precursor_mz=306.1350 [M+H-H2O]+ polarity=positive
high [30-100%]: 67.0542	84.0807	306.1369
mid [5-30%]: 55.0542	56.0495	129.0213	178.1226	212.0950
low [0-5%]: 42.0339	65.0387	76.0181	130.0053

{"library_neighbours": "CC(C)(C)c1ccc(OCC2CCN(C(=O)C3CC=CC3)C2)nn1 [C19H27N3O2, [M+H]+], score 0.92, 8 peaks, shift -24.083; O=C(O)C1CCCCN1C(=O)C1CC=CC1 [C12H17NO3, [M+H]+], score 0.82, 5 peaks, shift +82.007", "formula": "C17H17N5O2", "smiles": "Cc1cn[nH]c1NC(=O)Nc1ccc(Cn2ccccc2=O)cc1", "instrument": "Orbitrap ID-X, MSn scans merged into one pseudo-MS2", "collision_energy": "stepped or merged NCE 20/30/40/60"}
